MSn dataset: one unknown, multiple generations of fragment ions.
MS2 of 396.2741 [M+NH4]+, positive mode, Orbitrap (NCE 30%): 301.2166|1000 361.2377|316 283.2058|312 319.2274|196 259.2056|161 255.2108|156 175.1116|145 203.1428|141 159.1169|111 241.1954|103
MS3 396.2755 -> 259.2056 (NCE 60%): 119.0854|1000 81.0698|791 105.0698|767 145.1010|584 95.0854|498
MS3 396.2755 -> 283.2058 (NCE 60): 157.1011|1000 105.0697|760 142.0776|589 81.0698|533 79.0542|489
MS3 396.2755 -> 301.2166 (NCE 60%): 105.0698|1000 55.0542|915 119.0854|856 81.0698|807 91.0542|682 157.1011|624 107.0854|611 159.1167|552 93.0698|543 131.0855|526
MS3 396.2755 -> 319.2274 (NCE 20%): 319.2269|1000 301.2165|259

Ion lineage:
C22H38NO5+ -(C4H11NO4)-> C18H27O+
C22H38NO5+ -(C2H11NO4)-> C20H27O+
C22H38NO5+ -(C2H9NO3)-> C20H29O2+
C22H38NO5+ -(C2H7NO2)-> C20H31O3+
formula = C22H34O5
smiles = C1(C)(CCC(C)CC(=O)O)C(C)CCC2(C)C(COC(C)=O)=CC(=O)CC21
name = 5-[5-(acetyloxymethyl)-1,2,4a-trimethyl-7-oxo-3,4,8,8a-tetrahydro-2H-naphthalen-1-yl]-3-methylpentanoic acid
